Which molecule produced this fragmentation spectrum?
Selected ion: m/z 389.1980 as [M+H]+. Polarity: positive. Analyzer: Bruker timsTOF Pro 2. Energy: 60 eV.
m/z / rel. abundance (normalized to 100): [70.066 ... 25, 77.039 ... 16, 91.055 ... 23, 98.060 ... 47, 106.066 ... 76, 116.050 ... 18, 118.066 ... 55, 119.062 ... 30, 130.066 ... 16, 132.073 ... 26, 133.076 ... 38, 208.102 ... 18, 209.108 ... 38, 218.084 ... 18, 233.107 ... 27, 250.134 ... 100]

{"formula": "C23H24N4O2", "smiles": "CC(=O)N1CCC(C(=O)Nc2cc(-c3cccc(C)c3)nn2-c2ccccc2)C1"}
